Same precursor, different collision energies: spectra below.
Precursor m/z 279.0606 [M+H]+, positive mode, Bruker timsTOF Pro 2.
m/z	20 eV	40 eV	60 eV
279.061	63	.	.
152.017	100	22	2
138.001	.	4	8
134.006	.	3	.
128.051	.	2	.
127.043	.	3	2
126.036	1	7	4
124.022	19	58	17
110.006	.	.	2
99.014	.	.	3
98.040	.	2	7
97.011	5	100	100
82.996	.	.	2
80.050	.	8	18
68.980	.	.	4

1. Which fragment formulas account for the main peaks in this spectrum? 124.022 C6H6NS+
2. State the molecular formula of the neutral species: C13H11FN2O2S
3. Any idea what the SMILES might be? O=C(Nc1ccc(O)cc1F)c1scnc1C1CC1
